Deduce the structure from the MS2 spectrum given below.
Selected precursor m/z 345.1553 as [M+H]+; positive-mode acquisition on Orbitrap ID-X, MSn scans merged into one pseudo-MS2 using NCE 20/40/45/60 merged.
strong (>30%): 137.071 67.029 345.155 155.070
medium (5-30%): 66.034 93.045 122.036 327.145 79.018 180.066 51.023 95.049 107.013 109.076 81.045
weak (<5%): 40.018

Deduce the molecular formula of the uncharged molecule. C17H20N4O4
Q: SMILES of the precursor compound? COc1cc(NC(=O)c2cc(N3CCOCC3)ncn2)cc(OC)c1
